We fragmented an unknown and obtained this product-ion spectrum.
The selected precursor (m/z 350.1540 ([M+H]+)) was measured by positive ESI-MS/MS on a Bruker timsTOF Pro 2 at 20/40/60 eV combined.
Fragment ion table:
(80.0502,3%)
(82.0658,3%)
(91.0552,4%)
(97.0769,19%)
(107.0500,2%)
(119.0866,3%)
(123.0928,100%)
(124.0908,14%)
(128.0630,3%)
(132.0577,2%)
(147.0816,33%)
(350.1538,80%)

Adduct [M+H]+ -> M = 350.1540 - 1.0073 = 349.1467 Da
formula_candidates=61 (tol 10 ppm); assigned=C17H23N3O3S; error=+2.0 ppm; rdbe=8
Peak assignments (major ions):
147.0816 C10H11O+, loss of C7H13N3O2S
123.0928 C7H11N2+, loss of C10H13NO3S
97.0769 C5H9N2+, loss of C12H15NO3S
91.0552 C7H7+, loss of C10H17N3O3S; benzyl/tropylium
Structure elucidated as Cc1nn(C)cc1C(C)NS(=O)(=O)CCc1ccc2c(c1)CCO2; its formula is C17H23N3O3S.
